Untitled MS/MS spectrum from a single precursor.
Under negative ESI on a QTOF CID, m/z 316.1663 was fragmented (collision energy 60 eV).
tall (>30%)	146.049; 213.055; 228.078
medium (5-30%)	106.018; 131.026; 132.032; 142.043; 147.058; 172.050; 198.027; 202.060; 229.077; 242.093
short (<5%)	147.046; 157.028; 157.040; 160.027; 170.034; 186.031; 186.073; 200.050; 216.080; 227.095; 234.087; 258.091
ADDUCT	[M-H]-
FORMULA	C17H23N3O3
NAME	1-methyl-5-[(3S)-3-(2-methylpropyl)morpholine-4-carbonyl]-2,3-dihydro-1H-1,3-benzodiazol-2-one
SMILES	CC(C)CC1COCCN1C(=O)c1ccc2c(c1)[nH]c(=O)n2C
